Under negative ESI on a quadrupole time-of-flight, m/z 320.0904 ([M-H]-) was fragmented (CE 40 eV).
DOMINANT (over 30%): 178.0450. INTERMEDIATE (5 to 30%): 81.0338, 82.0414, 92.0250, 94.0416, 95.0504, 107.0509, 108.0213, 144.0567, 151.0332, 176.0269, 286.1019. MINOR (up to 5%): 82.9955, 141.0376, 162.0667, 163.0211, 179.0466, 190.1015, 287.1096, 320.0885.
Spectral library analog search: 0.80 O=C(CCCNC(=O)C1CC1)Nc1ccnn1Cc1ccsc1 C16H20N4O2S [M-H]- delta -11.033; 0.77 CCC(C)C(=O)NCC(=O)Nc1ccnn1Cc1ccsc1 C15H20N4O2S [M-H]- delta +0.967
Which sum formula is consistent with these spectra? C15H19N3OS2
Can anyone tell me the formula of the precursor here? C15H18N3OS2-
Losses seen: H2S (hydrogen sulfide) to 286.1019
Elucidated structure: C(c1ccsc1)n1nccc1NC(=O)CC1CCSCC1
